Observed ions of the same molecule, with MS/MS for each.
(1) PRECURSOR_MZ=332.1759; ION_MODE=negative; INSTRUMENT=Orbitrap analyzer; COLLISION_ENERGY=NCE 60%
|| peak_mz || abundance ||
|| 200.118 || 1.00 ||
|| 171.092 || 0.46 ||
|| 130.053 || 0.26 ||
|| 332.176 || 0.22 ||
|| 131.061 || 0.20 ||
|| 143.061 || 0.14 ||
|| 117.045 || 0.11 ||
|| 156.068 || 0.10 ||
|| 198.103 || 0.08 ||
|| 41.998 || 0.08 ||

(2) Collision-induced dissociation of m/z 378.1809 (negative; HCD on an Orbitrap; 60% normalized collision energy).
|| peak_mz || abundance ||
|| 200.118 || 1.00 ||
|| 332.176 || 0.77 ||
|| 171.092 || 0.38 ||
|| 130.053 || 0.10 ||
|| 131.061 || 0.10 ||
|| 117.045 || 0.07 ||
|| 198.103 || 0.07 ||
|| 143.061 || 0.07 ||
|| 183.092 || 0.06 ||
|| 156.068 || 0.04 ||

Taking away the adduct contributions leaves 333.1832 from 332.1759 as [M-H]-, 333.1827 from 378.1809 as [M+HCOO]-.
- Elemental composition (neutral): C21H23N3O
- Assigned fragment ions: from the [M-H]- precursor, 200.118 C12H14N3-; 171.092 C11H11N2-; 143.061 C9H7N2-; 131.061 C8H7N2-; 130.053 C8H6N2-
- In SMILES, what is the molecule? Cc1ccc(C(=O)N2CCCC(c3nc4ccccc4[nH]3)C2)cc1C
- Identify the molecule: 2-[1-(3,4-dimethylbenzoyl)piperidin-3-yl]-1H-1,3-benzodiazole
